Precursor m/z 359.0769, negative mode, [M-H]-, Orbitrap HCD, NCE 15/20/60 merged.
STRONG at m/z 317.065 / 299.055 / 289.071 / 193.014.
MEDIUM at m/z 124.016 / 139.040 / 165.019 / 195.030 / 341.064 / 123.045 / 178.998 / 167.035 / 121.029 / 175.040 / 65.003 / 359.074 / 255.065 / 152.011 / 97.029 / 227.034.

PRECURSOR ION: C18H15O8-
FORMULA: C18H16O8
RDBE: 11
GROUPS: ester; ketone; phenol; methoxy; benzene ring
SMILES: COc1cc(O)c2c(c1)OC(c1ccc(O)c(O)c1)C(OC(C)=O)C2=O
NAME: 3-O-acetylpadmatin
